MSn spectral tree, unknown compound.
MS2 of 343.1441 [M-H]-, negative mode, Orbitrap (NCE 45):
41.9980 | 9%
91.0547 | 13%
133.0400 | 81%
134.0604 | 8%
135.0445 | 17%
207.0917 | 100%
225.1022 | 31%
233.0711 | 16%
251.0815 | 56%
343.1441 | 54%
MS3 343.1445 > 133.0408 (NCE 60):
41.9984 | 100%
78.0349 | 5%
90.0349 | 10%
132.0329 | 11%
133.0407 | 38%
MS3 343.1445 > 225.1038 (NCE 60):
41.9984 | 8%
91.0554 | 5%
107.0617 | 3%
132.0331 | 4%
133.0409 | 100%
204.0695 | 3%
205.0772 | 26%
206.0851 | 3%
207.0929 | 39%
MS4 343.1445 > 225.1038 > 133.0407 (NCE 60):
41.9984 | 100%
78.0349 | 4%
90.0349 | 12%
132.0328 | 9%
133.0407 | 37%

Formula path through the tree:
C22H19N2O2- -(C15H14O)-> C7H5N2O-
C22H19N2O2- -(C8H6O)-> C14H13N2O- -(C7H8)-> C7H5N2O-
Formula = C22H20N2O2
Smiles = Cc1ccccc1C(=O)Nc1ccccc1NC(=O)c1ccccc1C
